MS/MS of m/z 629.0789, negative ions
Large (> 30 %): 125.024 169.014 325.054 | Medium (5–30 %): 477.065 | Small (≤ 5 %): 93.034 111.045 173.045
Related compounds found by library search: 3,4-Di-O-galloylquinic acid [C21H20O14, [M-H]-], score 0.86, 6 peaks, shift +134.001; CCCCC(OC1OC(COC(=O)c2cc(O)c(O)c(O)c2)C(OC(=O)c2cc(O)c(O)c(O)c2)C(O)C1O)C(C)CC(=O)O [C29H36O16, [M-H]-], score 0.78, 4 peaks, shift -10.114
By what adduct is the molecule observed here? [M-H]-
Formula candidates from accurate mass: C28H22O17 (+0.8 ppm), C18H28ClF4N6O6PS2 (-1.9 ppm), C26H19Cl2F3N10S (+2.8 ppm), C34H19FN4O4S2 (+4.8 ppm); 637 CHNOPSFCl formulas within 5 ppm
Elemental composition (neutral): C28H22O17
Class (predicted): Phenylpropanoids and polyketides / Depsides and depsidones
Write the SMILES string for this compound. O=C(O)C1=CC(O)C(O)C(OC(=O)c2cc(O)c(O)c(OC(=O)c3cc(O)c(O)c(OC(=O)c4cc(O)c(O)c(O)c4)c3)c2)C1
Instrument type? Orbitrap ID-X
CE: merged NCE 15/20/60
